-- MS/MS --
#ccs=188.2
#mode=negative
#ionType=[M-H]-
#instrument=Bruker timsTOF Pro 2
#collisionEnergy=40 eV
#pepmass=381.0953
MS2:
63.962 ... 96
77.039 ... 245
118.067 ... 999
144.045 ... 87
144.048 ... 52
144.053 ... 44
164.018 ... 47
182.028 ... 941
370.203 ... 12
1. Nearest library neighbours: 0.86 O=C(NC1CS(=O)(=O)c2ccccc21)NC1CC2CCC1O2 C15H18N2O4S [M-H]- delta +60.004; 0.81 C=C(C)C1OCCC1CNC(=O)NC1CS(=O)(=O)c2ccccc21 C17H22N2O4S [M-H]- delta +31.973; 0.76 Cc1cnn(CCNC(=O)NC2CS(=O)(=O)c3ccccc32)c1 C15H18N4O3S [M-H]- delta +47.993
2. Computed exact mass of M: 382.1021
3. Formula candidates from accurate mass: C17H20ClFN4OS (-1.2 ppm), C17H22N2O4S2 (+1.2 ppm), C11H20Cl2F4N6 (-9.6 ppm); 167 CHNOPSFCl formulas within 10 ppm
4. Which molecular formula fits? C17H22N2O4S2
5. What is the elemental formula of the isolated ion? C17H21N2O4S2-
6. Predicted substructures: sulfone; urea; thioether; benzene ring
7. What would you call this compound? 3-(1,1-dioxo-2,3-dihydro-1lambda6-benzothiophen-3-yl)-1-{6-oxa-2-thiaspiro[4.5]decan-9-yl}urea
8. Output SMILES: O=C(NC1CCOC2(CCSC2)C1)NC1CS(=O)(=O)c2ccccc21
